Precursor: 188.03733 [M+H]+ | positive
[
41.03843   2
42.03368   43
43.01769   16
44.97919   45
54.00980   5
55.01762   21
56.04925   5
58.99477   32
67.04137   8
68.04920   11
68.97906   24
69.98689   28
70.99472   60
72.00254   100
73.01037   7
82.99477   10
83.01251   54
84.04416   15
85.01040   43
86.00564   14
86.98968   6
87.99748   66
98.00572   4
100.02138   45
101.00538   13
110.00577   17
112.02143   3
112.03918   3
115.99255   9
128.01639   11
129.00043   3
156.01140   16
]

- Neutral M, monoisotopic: 187.0303
- Formula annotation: C7H9NO3S
- Formula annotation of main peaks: 156.01140 C6H6NO2S+; 128.01639 C5H6NOS+; 110.00577 C5H4NS+; 100.02138 C4H6NS+; 98.00572 C4H4NS+; 86.00564 C3H4NS+; 82.99477 C4H3S+; 43.01769 C2H3O+
- What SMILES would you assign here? COCc1nc(C)c(C(=O)O)s1
- Instrument: Orbitrap ID-X
- Collision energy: NCE 60
